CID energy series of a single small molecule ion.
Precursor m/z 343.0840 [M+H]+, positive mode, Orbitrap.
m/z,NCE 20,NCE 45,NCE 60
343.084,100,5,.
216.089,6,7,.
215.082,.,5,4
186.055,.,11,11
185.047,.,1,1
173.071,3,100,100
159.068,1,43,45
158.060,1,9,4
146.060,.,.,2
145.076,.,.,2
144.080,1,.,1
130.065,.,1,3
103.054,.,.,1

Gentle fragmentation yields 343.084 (C18H16ClN2O3+) as the main ion, while stronger fragmentation makes 173.071 (C10H9N2O+) the main ion.
Q: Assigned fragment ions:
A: 186.055 C11H8NO2+, 173.071 C10H9N2O+
Q: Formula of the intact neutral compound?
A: C18H15ClN2O3
Q: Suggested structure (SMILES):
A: O=C(COc1ccc(Cl)cc1)NCc1cncc(-c2ccco2)c1
